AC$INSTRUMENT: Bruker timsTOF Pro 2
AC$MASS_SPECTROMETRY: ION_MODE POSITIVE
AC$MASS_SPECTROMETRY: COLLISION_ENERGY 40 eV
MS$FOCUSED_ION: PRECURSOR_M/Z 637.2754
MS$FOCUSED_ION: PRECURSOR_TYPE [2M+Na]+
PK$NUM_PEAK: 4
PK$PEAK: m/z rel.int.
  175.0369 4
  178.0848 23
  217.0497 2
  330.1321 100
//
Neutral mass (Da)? 307.1420. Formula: C16H21NO5. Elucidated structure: COc1ccc(C(=O)N(CCC(=O)O)C2CCOCC2)cc1.
